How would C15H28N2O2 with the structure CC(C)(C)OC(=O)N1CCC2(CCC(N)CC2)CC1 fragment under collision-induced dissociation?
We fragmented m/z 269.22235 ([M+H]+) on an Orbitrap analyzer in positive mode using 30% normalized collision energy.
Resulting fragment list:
high:
152.14314 [C10H18N+],196.13294 [C11H18NO2+]
mid:
57.06978 [C4H9+],213.15964 [C11H21N2O2+]
low:
44.04945 [C2H6N+],70.06495 [C4H8N+],88.03915 [C3H6NO2+],109.10099 [C8H13+]
